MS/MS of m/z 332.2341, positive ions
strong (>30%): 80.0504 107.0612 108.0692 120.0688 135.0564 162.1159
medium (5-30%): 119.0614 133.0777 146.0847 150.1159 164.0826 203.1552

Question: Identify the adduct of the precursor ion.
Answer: [M+H]+
Question: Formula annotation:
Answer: C19H29N3O2
Question: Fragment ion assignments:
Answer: 162.1159 C10H14N2+, 107.0612 C6H7N2+, 80.0504 C5H6N+
Question: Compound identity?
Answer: 1-{2-[(cyclopropylmethyl)(methyl)amino]pyridine-4-carbonyl}-2,2,4,4-tetramethylpyrrolidin-3-ol
Question: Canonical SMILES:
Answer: CN(CC1CC1)c1cc(C(=O)N2CC(C)(C)C(O)C2(C)C)ccn1
Question: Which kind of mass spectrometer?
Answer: Bruker timsTOF Pro 2
Question: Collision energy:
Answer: 60 eV
Question: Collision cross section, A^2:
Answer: 189.6
